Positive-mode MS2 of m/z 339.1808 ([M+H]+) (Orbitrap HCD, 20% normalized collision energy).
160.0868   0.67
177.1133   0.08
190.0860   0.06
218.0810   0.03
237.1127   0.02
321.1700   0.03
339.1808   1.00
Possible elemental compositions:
C19H22N4O2 (-2.2 ppm), C16H31FO2S2 (-4.2 ppm), C12H27N4O5P (+4.8 ppm); 20 CHNOPSFCl formulas within 5 ppm
Proposed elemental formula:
C19H22N4O2
Main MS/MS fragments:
321.1700 C19H21N4O+, 190.0860 C11H12NO2+, 177.1133 C9H13N4+, 160.0868 C9H10N3+
Structure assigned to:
2-(4-ETHOXYPHENYL)-N-(2-{3-METHYL-3H-IMIDAZO[4,5-B]PYRIDIN-2-YL}ETHYL)ACETAMIDE
Write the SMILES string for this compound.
C(Cc1nc2cccnc2n1C)NC(=O)Cc1ccc(OCC)cc1
